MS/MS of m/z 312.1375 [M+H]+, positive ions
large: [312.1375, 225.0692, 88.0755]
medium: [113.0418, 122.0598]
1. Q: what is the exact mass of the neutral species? 311.1304
2. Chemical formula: C14H21N3O3S
3. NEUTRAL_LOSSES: C4H9NO (morpholine) to 225.0692
4. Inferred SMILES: o1nccc1C(=O)NCC1(N2CCOCC2)CCSCC1
5. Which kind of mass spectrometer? Orbitrap ID-X
6. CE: 20% (normalized)
